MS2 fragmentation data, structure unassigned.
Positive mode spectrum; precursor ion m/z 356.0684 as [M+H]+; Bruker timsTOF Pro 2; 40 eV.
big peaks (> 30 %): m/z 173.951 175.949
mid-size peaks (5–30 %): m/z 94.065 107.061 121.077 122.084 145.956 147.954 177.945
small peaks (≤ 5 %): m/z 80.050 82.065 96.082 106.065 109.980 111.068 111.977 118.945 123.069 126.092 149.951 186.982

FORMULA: C14H15Cl2N5O2
NAME: 3,5-dichloro-4-[(3S,4S)-3-methoxy-4-(1-methyl-1H-1,2,3-triazol-4-yl)pyrrolidine-1-carbonyl]pyridine
SMILES: COC1CN(C(=O)c2c(Cl)cncc2Cl)CC1c1cn(C)nn1
